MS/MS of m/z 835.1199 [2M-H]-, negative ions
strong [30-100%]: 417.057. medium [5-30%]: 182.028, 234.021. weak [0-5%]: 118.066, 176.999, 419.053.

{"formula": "C17H17F3N2O3S2", "precursor_ion": "C34H33F6N4O6S4-", "rdbe": "9", "groups": "amide, sulfonamide, thioether, benzene ring, trifluoromethyl", "smiles": "CC(c1ccc(S(N)(=O)=O)cc1)N(C)C(=O)c1ccc(SC(F)(F)F)cc1", "instrument": "Bruker timsTOF Pro 2", "collision_energy": "60 eV", "ccs": "277.1"}
